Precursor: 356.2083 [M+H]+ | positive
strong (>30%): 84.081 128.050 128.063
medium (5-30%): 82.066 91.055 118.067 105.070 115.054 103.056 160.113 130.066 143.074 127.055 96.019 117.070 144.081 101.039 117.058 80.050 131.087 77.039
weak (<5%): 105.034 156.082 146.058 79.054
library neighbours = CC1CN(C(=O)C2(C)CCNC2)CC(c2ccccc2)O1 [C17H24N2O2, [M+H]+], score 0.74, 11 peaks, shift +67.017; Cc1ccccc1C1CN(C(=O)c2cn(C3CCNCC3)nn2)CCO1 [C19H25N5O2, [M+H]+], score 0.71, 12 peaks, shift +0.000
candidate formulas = C19H25N5O2 (+0.6 ppm), C13H27F2N5O4 (-5.9 ppm), C14H23F2N9 (-9.6 ppm); 32 CHNOPSFCl formulas within 10 ppm
formula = C19H25N5O2
precursor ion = C19H26N5O2+
fragments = 128.063 C10H8+; 128.050 C9H6N+; 91.055 C7H7+; 84.081 C5H10N+; 82.066 C5H8N+
diagnostic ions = 91.055 = benzyl/tropylium; 84.081 = tetrahydropyridinium (piperidine type)
rdbe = 10
smiles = CC1CN(C(=O)c2cn(C3CCNCC3)nn2)CC(c2ccccc2)O1
name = 2-methyl-6-phenyl-4-[1-(piperidin-4-yl)-1H-1,2,3-triazole-4-carbonyl]morpholine
instrument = Bruker timsTOF Pro 2
collision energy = 60 eV
ccs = 202.2
